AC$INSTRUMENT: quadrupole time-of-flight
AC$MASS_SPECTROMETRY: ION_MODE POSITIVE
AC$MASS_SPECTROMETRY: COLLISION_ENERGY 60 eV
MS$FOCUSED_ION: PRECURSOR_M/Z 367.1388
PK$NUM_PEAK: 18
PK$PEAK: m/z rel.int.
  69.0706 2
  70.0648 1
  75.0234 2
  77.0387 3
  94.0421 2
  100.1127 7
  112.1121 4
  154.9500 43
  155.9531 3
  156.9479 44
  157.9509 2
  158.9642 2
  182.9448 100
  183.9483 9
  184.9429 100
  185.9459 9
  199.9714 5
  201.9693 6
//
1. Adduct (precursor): [M+H]+
2. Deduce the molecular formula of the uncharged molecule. C18H27BrN2O
3. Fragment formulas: 199.9714 C7H7BrNO+, 182.9448 C7H4BrO+, 154.9500 C6H4Br+, 112.1121 C7H14N+, 100.1127 C6H14N+
4. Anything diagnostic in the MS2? 77.0387 = phenyl
5. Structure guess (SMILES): CC1CCN(C(CNC(=O)c2ccccc2Br)C(C)C)CC1
6. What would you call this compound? 2-bromo-N-[3-methyl-2-(4-methylpiperidin-1-yl)butyl]benzamide
